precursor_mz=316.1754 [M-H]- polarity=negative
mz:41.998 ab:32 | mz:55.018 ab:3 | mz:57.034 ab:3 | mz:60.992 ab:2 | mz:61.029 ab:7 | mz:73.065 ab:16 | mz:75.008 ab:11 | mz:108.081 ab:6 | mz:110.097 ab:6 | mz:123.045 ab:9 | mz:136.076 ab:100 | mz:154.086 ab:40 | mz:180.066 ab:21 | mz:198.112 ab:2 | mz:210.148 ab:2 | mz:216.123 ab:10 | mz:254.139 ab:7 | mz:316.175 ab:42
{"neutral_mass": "317.1838", "formula": "C15H27NO6", "precursor_ion": "C15H26NO6-", "fragments": "216.123 C10H18NO4-; 180.066 C9H10NO3-; 154.086 C8H12NO2-; 136.076 C8H10NO-; 123.045 C7H7O2-; 73.065 C4H9O-; 61.029 C2H5O2-; 41.998 CNO-", "neutral_losses": "C5H8O2 (a Boc group, as isobutene + CO2) to 216.123", "name": "Monomethyl auristatin E intermediate-2", "smiles": "COCOC(C(C)C(=O)O)C1CCCN1C(=O)OC(C)(C)C", "instrument": "Orbitrap ID-X", "collision_energy": "NCE 30"}
